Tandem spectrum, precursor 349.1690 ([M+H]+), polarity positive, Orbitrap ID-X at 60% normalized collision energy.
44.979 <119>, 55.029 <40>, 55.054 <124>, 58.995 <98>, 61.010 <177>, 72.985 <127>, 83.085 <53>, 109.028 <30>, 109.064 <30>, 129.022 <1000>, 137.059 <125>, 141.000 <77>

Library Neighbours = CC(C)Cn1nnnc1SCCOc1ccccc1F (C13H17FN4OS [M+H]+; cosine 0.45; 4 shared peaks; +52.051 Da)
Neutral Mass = 348.1620
Formula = C17H24N4O2S
Fragments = 137.059 C8H9O2+; 129.022 C3H5N4S+; 61.010 C2H5S+; 55.054 C4H7+; 44.979 CHS+
Smiles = CCOc1ccc(OCCSc2nnnn2C2CCCCC2)cc1
